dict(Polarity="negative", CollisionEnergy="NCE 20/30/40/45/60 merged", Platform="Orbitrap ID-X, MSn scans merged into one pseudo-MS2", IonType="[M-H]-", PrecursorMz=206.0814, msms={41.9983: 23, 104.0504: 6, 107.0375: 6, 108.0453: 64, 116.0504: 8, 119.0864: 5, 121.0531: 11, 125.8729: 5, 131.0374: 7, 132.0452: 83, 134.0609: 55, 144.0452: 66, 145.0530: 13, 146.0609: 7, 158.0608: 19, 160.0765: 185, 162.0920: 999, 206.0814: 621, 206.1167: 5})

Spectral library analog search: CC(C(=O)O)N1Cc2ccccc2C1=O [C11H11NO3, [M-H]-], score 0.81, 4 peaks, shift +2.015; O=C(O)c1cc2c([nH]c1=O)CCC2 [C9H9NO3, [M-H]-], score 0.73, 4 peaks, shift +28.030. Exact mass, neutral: 207.0895. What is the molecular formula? C11H13NO3. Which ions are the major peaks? 162.0920 C10H12NO-; 160.0765 C10H10NO-; 132.0452 C8H6NO-. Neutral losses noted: CO2 (carbon dioxide) to 162.0920; CH2O2 (formic acid (or H2O + CO)) to 160.0765. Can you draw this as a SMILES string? O=C(O)c1cc2c([nH]c1=O)CCCCC2.
